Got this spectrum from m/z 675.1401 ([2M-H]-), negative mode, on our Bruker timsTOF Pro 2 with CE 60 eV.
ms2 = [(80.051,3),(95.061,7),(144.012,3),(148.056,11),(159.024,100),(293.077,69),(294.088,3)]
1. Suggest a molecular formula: C15H15FN2O4S
2. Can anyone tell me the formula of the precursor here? C30H29F2N4O8S2-
3. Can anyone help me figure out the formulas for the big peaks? 148.056 C9H7FN-
4. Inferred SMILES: Cn1cc(S(=O)(=O)NC2CCc3cc(F)ccc32)cc1C(=O)O
